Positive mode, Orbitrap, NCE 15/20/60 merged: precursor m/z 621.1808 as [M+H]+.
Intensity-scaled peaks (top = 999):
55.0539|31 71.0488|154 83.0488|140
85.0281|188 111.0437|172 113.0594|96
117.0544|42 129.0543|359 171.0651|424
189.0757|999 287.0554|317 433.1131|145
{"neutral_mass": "620.1741", "precursor_ion": "C29H33O15+", "fragments": "433.1131 C21H21O10+, 287.0554 C15H11O6+, 189.0757 C8H13O5+, 171.0651 C8H11O4+, 129.0543 C6H9O3+, 111.0437 C6H7O2+, 85.0281 C4H5O2+, 71.0488 C4H7O+", "formula": "C29H32O15", "rdbe": "14", "smiles": "c1(OC2OC(C)C(O)C(OC(C)=O)C2O)c(-c2ccc(O)cc2)oc2cc(OC3OC(C)C(O)C(O)C3O)cc(O)c2c1=O", "reported_from": "Psacalium megaphyllum"}
